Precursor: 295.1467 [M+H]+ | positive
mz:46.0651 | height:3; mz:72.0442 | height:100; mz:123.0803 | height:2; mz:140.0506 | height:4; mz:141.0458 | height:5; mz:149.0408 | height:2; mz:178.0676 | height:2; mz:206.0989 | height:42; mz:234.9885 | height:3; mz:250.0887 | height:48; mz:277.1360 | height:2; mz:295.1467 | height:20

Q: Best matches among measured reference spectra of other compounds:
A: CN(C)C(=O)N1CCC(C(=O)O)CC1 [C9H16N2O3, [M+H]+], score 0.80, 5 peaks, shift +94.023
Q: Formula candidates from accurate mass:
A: C13H24FO4P (-0.7 ppm), C12H20F2N2O4 (+1.1 ppm), C15H22N2O2S (-2.6 ppm); 13 CHNOPSFCl formulas within 5 ppm
Q: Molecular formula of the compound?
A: C12H20F2N2O4
Q: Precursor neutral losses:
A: C2H7N (dimethylamine or ethylamine) to 250.0887
Q: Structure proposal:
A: N1(C(=O)N(C)C)CCC(O)(C(F)(F)C(=O)OCC)CC1
Q: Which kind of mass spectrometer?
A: Orbitrap ID-X
Q: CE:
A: NCE 20%
